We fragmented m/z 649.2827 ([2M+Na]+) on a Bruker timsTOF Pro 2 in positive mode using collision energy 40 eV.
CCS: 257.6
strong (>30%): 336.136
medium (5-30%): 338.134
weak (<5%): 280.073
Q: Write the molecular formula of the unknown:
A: C14H23N3O3S
